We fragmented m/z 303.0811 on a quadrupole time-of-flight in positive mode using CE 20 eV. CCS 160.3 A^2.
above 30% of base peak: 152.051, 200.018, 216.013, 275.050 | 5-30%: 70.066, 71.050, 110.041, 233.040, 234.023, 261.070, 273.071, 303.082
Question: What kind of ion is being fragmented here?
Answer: [M+H]+
Question: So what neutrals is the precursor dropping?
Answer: C2H4 (ethylene) to 275.050
Question: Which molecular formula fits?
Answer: C12H15FN2O4S
Question: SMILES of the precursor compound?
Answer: CC(=O)Nc1cc(S(=O)(=O)NC2CCOC2)ccc1F
Question: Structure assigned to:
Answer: N-{2-fluoro-5-[(oxolan-3-yl)sulfamoyl]phenyl}acetamide
